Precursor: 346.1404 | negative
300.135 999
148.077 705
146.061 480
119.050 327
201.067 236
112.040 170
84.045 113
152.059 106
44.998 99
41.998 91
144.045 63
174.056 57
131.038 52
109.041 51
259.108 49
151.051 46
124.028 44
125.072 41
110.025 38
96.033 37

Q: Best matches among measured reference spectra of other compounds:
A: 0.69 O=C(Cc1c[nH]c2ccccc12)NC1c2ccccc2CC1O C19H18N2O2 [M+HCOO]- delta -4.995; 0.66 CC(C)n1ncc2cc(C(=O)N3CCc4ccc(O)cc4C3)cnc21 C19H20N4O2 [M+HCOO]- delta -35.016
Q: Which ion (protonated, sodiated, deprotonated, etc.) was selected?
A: [M+HCOO]-
Q: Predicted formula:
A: C16H19N3O3
Q: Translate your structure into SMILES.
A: CCc1onc(C)c1NC(=O)N1CCc2ccc(O)cc2C1
Q: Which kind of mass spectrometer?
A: Orbitrap ID-X, MSn scans merged into one pseudo-MS2
Q: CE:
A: NCE 15/20/40/60 merged
